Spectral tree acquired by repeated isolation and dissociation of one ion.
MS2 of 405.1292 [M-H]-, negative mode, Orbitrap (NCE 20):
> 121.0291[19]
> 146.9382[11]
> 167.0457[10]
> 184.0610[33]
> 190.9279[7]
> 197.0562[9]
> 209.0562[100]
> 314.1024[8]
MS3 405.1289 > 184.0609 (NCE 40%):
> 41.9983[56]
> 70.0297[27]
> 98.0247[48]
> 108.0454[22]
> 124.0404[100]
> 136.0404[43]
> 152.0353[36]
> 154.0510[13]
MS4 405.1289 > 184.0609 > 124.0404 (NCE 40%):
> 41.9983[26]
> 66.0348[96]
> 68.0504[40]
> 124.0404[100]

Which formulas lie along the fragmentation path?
C19H21N2O8- -(C11H11NO4)-> C8H10NO4- -(C2H4O2)-> C6H6NO2-
1. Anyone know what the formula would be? C19H22N2O8
2. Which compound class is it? Benzoic acids and derivatives
3. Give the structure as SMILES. C=C1CCOC2(C(O)C(C)(O)COC(=O)c3ccccc3)NC(=O)C1(O)NC2=O
4. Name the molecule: Bicyclomycin benzoate
